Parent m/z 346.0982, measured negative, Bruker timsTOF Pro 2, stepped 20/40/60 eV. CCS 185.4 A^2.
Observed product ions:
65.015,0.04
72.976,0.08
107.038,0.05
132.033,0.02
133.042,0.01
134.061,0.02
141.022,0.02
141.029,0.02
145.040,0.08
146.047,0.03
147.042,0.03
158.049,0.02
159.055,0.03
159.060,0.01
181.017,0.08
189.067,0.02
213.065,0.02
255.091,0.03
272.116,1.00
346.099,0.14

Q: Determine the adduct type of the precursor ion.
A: [M-H]-
Q: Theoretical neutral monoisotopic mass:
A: 347.1052
Q: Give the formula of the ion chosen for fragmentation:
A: C15H16N5O3S-
Q: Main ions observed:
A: 181.017 C6H5N4OS-; 107.038 C4H3N4-; 72.976 C2HOS-
Q: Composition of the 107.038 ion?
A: C4H3N4-
Q: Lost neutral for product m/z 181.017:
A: C9H11NO2
Q: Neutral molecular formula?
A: C15H17N5O3S
Q: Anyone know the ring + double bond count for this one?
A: 10
Q: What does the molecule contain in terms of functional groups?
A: amide; thioether; benzene ring; pyrimidine
Q: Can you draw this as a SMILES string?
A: Nc1cc(N)nc(SCC(=O)Nc2ccc3c(c2)OCCCO3)n1
Q: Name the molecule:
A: 2-[(4,6-diaminopyrimidin-2-yl)sulfanyl]-N-(3,4-dihydro-2H-1,5-benzodioxepin-7-yl)acetamide
